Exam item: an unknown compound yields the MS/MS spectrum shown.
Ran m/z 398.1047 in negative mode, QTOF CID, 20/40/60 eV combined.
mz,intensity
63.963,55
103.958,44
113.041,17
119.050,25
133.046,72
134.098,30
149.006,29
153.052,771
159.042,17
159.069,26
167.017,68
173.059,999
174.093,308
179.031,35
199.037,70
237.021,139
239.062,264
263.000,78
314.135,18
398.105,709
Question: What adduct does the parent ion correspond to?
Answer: [M-H]-
Question: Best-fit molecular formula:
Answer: C19H20F3NO3S
Question: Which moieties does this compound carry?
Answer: amide; benzene ring; trifluoromethyl
Question: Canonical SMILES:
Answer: FC(F)(F)c1ccccc1CS(=O)(=O)CC(=O)Nc1cccc(C(C)C)c1
